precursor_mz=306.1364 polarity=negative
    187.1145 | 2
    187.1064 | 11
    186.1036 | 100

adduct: [M-H]-
candidate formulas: C17H17N5O (+1.2 ppm), C13H22FNO6 (+1.8 ppm), C12H17F4N5 (+5.4 ppm), C11H19F2N5O3 (-6.2 ppm), C13H23ClFN3O2 (-8.5 ppm); 25 CHNOPSFCl formulas within 10 ppm
formula: C17H17N5O
precursor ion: C17H16N5O-
fragments: 186.1036 C11H12N3-
smiles: O=C(Nc1ccncc1)N1CCCC1c1nc2ccccc2[nH]1
instrument: Bruker timsTOF Pro 2
collision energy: 20 eV
ccs: 173.9
